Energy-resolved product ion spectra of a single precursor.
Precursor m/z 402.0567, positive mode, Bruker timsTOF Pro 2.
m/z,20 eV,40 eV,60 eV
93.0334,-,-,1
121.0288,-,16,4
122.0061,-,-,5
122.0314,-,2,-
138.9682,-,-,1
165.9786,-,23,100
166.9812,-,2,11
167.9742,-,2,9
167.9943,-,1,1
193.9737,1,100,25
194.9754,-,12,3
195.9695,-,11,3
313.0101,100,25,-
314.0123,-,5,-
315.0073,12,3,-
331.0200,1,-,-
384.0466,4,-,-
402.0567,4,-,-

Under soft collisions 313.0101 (C15H9N2O2S2+) leads; under hard collisions 165.9786 (C7H4NS2+) leads.
1. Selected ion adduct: [M+H]+
2. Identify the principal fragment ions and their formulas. 313.0101 C15H9N2O2S2+, 193.9737 C8H4NOS2+, 165.9786 C7H4NS2+
3. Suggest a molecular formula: C18H15N3O4S2
4. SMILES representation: O=C(O)CCNC(=O)c1ccc(NC(=O)c2cnc(-c3ccsc3)s2)cc1
